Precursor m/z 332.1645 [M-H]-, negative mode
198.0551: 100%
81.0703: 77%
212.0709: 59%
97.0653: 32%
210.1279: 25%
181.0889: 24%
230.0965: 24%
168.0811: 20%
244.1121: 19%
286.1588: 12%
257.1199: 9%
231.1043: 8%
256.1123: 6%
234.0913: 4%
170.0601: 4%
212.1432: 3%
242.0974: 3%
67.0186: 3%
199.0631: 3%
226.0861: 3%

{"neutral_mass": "333.1729", "candidate_formulas": "C17H23F4NO (+0.6 ppm), C15H28FN3S2 (+2.7 ppm), C14H24F5NO2 (-2.8 ppm), C22H23NO2 (-3.3 ppm); 15 CHNOPSFCl formulas within 5 ppm", "formula": "C22H23NO2", "precursor_ion": "C22H22NO2-", "fragments": "230.0965 C17H12N-; 212.0709 C13H10NO2-; 210.1279 C15H16N-; 198.0551 C12H8NO2-; 181.0889 C13H11N-", "rdbe": "12", "smiles": "CCCCc1c(O)cc(-c2ccccc2)n(Cc2ccccc2)c1=O", "instrument": "Orbitrap ID-X", "collision_energy": "NCE 60%"}
